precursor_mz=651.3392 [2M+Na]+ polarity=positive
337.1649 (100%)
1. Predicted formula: C17H22N4O2
2. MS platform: Bruker timsTOF Pro 2
3. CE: 20 eV
4. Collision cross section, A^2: 258.1
